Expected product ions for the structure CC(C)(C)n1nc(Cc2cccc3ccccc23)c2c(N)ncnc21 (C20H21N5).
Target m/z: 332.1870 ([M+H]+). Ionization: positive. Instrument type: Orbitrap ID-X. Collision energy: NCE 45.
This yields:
intense (above 30% of base peak): 148.062,276.125.
